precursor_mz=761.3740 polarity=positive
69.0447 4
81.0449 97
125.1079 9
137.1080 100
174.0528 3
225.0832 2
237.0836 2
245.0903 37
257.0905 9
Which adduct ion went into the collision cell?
[2M+H]+
What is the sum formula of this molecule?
C19H23F3N4O
Q: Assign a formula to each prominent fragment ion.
125.1079 C7H13N2+, 81.0449 C4H5N2+, 69.0447 C3H5N2+
Double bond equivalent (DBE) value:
9
What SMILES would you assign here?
CC(C)(C)n1cc(CNC2CCN(c3ccccc3C(F)(F)F)C2=O)cn1
Which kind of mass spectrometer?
Bruker timsTOF Pro 2
CE:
60 eV
Collision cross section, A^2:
266.3
